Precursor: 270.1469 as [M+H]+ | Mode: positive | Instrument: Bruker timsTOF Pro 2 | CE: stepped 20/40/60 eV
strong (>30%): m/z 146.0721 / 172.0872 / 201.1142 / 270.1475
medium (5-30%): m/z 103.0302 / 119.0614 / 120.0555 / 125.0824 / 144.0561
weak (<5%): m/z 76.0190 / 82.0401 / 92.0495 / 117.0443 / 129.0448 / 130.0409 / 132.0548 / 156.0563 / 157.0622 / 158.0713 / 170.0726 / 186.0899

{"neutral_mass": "269.1389", "precursor_ion": "C13H16N7+", "fragments": "201.1142 C11H13N4+, 172.0872 C10H10N3+, 146.0721 C8H8N3+, 119.0614 C7H7N2+, 103.0302 C6H3N2+", "formula": "C13H15N7", "rdbe": "10", "groups": "tertiary amine; aniline nitrogen; nitrile; pyridine; piperazine", "smiles": "N#Cc1ccnc(N2CCN(Cc3nc[nH]n3)CC2)c1"}
